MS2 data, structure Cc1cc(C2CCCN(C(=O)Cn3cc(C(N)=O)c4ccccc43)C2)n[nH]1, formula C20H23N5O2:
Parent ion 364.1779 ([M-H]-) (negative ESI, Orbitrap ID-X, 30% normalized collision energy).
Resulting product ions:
mz,intensity,formula
159.0562,33,C9H7N2O-
164.1191,38,C9H14N3-
199.0513,100,C11H7N2O2-
364.1795,9,C20H22N5O2-
